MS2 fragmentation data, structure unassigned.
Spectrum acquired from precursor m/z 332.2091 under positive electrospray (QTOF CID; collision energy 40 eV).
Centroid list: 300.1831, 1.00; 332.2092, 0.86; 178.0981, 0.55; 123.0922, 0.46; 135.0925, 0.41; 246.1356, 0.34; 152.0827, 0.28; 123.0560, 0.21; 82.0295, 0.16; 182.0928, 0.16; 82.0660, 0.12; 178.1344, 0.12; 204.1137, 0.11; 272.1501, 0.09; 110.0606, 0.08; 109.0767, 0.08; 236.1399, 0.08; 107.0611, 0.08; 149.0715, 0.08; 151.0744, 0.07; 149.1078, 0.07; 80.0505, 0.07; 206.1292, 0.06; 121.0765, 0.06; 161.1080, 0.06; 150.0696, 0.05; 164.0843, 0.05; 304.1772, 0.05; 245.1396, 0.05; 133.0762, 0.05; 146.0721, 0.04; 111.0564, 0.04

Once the [M+H]+ adduct is accounted for, M = 332.2091 - 1.0073 = 331.2018 Da.
The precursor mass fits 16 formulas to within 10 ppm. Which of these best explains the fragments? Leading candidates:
C14H26FN5O3 -0.4 ppm, 71%
C15H30N3O3P -2.0 ppm, 69%
C17H25N5O2 +3.0 ppm, 99%
C12H26ClN9 +5.6 ppm, 66%
C14H29N5O2S -7.2 ppm, 50%
Fragment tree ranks C17H25N5O2 first (+3.0 ppm, RDBE 8).
Given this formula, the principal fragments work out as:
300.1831 C16H22N5O+, loss of methanol (CH4O)
246.1356 C12H16N5O+, loss of C5H10O
178.0981 C9H12N3O+, loss of C8H14N2O
152.0827 C7H10N3O+, loss of C10H16N2O
135.0925 C8H11N2+, loss of C9H15N3O2
123.0922 C7H11N2+, loss of C10H15N3O2
123.0560 C6H7N2O+, loss of C11H19N3O
Compound: CCn1cc(C2CCN(c3cc(OC)nc(COC)n3)CC2)cn1; Formula: C17H25N5O2
